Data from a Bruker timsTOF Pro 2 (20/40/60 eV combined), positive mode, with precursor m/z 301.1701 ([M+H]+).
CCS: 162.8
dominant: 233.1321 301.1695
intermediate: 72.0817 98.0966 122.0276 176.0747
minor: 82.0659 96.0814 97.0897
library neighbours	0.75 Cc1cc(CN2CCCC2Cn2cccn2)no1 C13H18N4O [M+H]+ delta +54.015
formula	C13H24N4O2S
fragments	233.1321 C10H21N2O2S+, 176.0747 C7H14NO2S+, 122.0276 C3H8NO2S+, 98.0966 C6H12N+, 72.0817 C4H10N+
smiles	N1(S(C)(=O)=O)CCCC(CN(C)CCn2cccn2)C1
